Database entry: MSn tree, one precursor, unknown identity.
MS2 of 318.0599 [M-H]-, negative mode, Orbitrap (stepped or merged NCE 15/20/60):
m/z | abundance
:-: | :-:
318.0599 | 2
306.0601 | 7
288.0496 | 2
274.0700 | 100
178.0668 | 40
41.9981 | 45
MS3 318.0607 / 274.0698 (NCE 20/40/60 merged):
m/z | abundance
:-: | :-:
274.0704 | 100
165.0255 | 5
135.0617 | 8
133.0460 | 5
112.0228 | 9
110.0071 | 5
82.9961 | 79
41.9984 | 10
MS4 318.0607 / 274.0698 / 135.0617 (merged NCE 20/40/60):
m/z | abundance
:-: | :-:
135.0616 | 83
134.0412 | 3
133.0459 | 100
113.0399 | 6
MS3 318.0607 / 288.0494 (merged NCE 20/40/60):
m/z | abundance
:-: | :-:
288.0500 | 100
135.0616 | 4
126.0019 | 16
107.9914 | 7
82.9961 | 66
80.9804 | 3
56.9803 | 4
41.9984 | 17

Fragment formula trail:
C16H13FNO3S-, minus CO2 gives C15H13FNOS-, minus C6H5NOS gives C9H8F-
C16H13FNO3S-, minus CH2O gives C15H11FNO2S-
1. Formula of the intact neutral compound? C16H14FNO3S
2. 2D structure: O=C(O)c1ccc(CNC(=O)C2CC2c2ccc(F)cc2)s1
